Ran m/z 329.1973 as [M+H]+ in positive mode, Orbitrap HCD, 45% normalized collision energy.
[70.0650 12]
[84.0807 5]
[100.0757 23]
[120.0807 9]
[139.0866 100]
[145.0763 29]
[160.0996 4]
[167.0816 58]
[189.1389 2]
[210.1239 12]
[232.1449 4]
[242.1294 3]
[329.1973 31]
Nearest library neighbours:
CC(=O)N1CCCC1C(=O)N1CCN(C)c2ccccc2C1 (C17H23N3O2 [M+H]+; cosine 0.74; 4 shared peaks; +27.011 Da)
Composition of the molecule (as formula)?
C18H24N4O2
Assign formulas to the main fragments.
167.0816 C8H11N2O2+, 145.0763 C9H9N2+, 139.0866 C7H11N2O+, 100.0757 C5H10NO+, 70.0650 C4H8N+
In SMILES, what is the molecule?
O=C1C2CCCN2C(=O)N1CCN1CCN(c2ccccc2)CC1
Proposed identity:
2-[2-(4-phenyl-1-piperazinyl)ethyl]tetrahydro-1H-pyrrolo[1,2-c]imidazole-1,3(2H)-dione
